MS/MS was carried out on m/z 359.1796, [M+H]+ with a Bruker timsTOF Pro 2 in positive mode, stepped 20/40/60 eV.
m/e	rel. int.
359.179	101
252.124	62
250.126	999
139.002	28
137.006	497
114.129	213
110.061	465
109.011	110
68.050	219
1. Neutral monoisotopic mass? 358.1715
2. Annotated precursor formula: C20H27N2O2S+
3. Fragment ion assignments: 250.126 C14H20NOS+, 137.006 C7H5OS+, 114.129 C7H16N+, 110.061 C6H8NO+, 68.050 C4H6N+
4. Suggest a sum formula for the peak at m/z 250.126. C14H20NOS+
5. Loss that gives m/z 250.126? C6H7NO
6. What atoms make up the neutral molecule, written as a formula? C20H26N2O2S
7. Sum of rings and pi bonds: 9
8. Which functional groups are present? amide; thioether; benzene ring; long alkyl chain
9. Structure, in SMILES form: Cc1noc(C)c1CSc1ccccc1C(=O)N1CCCCCCC1
